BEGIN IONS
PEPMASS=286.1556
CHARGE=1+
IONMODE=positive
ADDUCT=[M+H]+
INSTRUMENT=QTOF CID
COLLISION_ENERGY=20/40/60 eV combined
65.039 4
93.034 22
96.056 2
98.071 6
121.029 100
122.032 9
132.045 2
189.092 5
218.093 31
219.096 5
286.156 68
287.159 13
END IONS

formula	C16H19N3O2
smiles	Cn1cc(NC(=O)c2ccc(OC3CCCC3)cc2)cn1
